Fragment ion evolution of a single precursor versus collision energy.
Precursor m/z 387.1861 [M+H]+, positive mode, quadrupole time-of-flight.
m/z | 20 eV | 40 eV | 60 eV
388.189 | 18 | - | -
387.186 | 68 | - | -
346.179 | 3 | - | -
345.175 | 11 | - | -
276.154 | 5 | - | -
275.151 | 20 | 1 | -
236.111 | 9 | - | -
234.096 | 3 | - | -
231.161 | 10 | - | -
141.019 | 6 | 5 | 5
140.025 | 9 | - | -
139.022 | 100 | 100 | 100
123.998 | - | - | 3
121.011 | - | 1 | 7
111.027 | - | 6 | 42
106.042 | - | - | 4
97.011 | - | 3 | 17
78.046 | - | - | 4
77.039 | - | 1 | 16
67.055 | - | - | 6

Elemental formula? C20H26N4O2S
Compound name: N-[1-(3-ethylthiophene-2-carbonyl)azepan-4-yl]-N-[(pyrimidin-5-yl)methyl]acetamide
What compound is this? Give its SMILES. CCc1ccsc1C(=O)N1CCCC(N(Cc2cncnc2)C(C)=O)CC1
